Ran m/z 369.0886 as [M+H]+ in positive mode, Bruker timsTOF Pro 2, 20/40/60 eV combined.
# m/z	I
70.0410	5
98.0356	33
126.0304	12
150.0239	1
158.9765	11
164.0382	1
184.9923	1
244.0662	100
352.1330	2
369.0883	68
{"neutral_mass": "368.0807", "formula": "C16H18Cl2N4O2", "rdbe": "9", "groups": "amide, benzene ring, piperidine, aryl chloride", "smiles": "O=C(Cn1cn[nH]c1=O)N1CCC(Cc2cc(Cl)ccc2Cl)CC1", "name": "4-(2-{4-[(2,5-dichlorophenyl)methyl]piperidin-1-yl}-2-oxoethyl)-4,5-dihydro-1H-1,2,4-triazol-5-one"}
